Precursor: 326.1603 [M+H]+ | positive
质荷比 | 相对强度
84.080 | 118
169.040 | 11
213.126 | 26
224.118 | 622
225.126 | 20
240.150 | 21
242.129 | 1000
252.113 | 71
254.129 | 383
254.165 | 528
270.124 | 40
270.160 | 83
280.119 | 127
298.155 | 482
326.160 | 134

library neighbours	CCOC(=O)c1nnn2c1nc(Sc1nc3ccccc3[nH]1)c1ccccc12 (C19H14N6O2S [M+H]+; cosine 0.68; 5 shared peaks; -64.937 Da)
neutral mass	325.1539
formula	C17H19N5O2
precursor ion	C17H20N5O2+
fragments	280.119 C15H14N5O+, 84.080 C5H10N+
smiles	CCOC(=O)c1nnn2c1nc(N1CCCCC1)c1ccccc12
instrument	Orbitrap ID-X
collision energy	20% (normalized)
